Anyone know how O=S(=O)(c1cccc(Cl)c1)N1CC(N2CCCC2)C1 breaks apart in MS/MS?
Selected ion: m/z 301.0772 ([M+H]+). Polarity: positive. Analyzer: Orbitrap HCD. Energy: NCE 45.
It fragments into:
MZ = { 174.9615, 139.0055, 129.0098, 125.1070, 110.0961, 98.0960, 97.0882, 84.0804 };
int = { 64, 39, 36, 5, 100, 53, 12, 59 };
assignment = ["C6H4ClO2S+", "", "", "C7H13N2+", "C7H12N+", "C6H12N+", "C6H11N+", "C5H10N+"]
